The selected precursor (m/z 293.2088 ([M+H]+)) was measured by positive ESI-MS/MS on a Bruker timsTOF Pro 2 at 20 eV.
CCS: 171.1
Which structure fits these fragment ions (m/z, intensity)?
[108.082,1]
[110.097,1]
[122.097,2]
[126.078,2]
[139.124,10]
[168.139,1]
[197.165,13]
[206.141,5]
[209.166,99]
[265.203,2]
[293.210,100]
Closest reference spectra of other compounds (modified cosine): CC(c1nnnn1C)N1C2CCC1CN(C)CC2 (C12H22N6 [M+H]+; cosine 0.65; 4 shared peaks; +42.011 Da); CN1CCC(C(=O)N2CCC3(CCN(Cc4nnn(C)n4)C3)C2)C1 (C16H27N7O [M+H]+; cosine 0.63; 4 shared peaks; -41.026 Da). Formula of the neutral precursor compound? C14H24N6O. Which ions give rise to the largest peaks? 209.166 C12H21N2O+, 197.165 C11H21N2O+, 139.124 C8H15N2+. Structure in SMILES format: CC(C)C(=O)NC1CC12CCN(Cc1nnn(C)n1)CC2.
